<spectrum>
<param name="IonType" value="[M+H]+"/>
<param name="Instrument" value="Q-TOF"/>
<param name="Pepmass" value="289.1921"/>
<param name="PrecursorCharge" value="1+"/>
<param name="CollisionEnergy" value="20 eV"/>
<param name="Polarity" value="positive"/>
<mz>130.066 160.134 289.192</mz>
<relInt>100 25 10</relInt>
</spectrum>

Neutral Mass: 288.1838
Candidate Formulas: C10H24N8S (+1.2 ppm), C16H29ClO2 (-2.7 ppm), C17H24N2O2 (+3.6 ppm); 12 CHNOPSFCl formulas within 10 ppm
Formula: C17H24N2O2
Smiles: CN(Cc1ccc2cc[nH]c2c1)CC(O)C1(O)CCCC1
